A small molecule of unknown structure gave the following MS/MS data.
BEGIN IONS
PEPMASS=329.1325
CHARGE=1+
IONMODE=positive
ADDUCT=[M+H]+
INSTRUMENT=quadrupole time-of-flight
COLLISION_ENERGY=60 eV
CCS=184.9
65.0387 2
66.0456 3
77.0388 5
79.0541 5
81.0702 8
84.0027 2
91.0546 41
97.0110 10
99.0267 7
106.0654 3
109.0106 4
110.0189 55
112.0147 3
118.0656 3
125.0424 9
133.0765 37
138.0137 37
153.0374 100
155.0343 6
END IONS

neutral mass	328.1245
fragments	153.0374 C8H9OS+, 110.0189 C6H6S+, 91.0546 C7H7+
formula	C18H20N2O2S
smiles	CCc1sc(C(=O)Nc2ccc3c(c2)CCN3C(C)=O)cc1C
